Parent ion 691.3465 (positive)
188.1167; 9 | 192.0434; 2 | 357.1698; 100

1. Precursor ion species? [2M+Na]+
2. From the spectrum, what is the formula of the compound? C20H22N4O
3. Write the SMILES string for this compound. O=C(Cc1cccc2cccnc12)N1CCCCC1Cn1cccn1
4. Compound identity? 1-{2-[(1H-pyrazol-1-yl)methyl]piperidin-1-yl}-2-(quinolin-8-yl)ethan-1-one
5. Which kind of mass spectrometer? Bruker timsTOF Pro 2
6. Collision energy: 60 eV
7. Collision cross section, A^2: 248.4
